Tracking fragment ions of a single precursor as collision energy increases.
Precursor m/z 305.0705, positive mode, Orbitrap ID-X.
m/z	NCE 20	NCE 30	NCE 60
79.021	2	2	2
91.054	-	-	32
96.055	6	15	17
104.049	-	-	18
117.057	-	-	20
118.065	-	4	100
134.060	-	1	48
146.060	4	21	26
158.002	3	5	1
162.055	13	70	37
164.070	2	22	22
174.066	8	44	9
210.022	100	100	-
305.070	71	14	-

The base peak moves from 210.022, C9H8NO3S+, at the lowest energy to 118.065, C8H8N+, at the highest.
- In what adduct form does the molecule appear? [M+H]+
- Formula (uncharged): C13H12N4O3S
- Which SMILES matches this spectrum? O=C1CCc2cc(S(=O)(=O)Nc3cccnn3)ccc2N1
